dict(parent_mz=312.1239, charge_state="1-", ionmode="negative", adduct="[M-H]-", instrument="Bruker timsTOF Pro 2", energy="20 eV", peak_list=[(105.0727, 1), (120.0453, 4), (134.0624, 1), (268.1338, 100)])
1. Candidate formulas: C18H19NO4 (-0.7 ppm), C11H19N7O2S (-2.9 ppm), C16H18F3NO2 (+7.1 ppm), C14H23N3OS2 (+9.3 ppm); 37 CHNOPSFCl formulas within 10 ppm
2. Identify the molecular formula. C18H19NO4
3. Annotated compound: 2-[(2,5-dimethylphenyl)formamido]-2-(4-methoxyphenyl)acetic acid
4. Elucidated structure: COc1ccc(C(NC(=O)c2cc(C)ccc2C)C(=O)O)cc1
